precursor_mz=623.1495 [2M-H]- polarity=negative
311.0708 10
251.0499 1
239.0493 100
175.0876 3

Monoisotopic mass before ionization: 312.0780
Which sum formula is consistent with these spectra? C13H16N2O5S
Compound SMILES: O=C(O)CCNS(=O)(=O)c1ccc2c(c1)CCCC(=O)N2
Which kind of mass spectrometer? Bruker timsTOF Pro 2
Collision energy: 60 eV
CCS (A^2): 227.9
